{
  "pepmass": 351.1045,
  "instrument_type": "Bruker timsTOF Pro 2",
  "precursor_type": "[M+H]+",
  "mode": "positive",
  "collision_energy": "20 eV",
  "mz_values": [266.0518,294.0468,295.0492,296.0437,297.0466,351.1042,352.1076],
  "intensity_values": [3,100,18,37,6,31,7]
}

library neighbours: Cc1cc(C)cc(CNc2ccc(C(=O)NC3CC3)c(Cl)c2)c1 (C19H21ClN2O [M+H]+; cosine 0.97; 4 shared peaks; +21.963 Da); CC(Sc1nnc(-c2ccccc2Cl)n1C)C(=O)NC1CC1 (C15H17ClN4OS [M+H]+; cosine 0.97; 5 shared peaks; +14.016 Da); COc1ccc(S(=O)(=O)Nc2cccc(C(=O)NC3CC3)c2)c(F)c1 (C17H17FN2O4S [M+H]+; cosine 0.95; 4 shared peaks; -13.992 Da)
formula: C16H19ClN4OS
fragments: 294.0468 C13H13ClN3OS+
groups: amide, thioether, benzene ring, aryl chloride
name: 2-{[5-(3-chlorophenyl)-4-ethyl-4H-1,2,4-triazol-3-yl]sulfanyl}-N-cyclopropylpropanamide
smiles: CCn1c(SC(C)C(=O)NC2CC2)nnc1-c1cccc(Cl)c1
